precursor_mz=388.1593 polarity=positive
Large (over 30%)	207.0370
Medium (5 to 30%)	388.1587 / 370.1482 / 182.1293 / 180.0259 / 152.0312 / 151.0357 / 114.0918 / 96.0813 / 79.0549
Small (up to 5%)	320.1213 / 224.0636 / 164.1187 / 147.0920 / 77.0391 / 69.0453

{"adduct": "[M+H]+", "formula": "C19H19F2N5O2", "precursor_ion": "C19H20F2N5O2+", "fragments": "370.1482 C19H18F2N5O+; 207.0370 C10H5F2N2O+; 114.0918 C6H12NO+", "smiles": "O=C(NC1CC(Cn2cccn2)CC1O)c1c[nH]nc1-c1c(F)cccc1F", "instrument": "Bruker timsTOF Pro 2", "collision_energy": "stepped 20/40/60 eV", "ccs": "186.7"}
